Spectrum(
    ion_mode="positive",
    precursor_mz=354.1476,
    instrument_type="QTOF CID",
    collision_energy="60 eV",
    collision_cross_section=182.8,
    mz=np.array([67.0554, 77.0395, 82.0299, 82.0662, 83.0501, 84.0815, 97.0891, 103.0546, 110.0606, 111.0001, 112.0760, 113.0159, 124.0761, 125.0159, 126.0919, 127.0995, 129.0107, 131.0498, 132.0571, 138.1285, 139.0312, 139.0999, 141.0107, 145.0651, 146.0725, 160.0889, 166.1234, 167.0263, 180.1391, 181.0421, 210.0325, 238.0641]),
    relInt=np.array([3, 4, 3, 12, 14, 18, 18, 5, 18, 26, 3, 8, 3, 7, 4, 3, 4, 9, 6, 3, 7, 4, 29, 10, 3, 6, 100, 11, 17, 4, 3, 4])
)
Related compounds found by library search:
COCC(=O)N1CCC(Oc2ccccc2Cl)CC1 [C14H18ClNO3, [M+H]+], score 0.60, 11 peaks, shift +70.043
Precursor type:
[M+H]+
What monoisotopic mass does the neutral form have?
353.1394
Write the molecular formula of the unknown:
C18H24ClNO4
Give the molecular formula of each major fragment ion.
166.1234 C10H16NO+; 141.0107 C7H6ClO+; 111.0001 C6H4Cl+
Do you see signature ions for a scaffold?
84.0815 = tetrahydropyridinium (piperidine type)
Proper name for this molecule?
5-[4-(2-chlorophenoxy)piperidin-1-yl]-3,3-dimethyl-5-oxopentanoic acid
Output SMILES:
CC(C)(CC(=O)O)CC(=O)N1CCC(Oc2ccccc2Cl)CC1
